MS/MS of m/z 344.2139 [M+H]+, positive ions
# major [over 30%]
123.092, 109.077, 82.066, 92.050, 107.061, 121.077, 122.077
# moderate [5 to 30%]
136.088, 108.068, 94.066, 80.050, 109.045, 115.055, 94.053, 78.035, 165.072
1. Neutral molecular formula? C20H26FN3O
2. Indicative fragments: 109.045 = fluorobenzyl
3. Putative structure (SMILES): n1cc(CNC2CCCOc3c(F)cccc32)ccc1N(C)C(C)C
4. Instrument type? Bruker timsTOF Pro 2
5. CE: 60 eV
6. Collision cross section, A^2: 175.8
